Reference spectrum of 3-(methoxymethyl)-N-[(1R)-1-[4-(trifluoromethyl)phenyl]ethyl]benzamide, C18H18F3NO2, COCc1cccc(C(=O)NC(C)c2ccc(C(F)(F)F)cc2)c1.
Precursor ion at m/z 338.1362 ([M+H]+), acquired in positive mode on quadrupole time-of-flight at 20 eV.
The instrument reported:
91.0549  0.04, 134.0611  0.38, 149.0602  0.02 "C9H9O2+", 166.0872  1.00 "C9H12NO2+", 173.0581  0.37 "C9H8F3+", 338.1366  0.31 "C18H19F3NO2+"
Ion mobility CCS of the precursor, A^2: 182.8
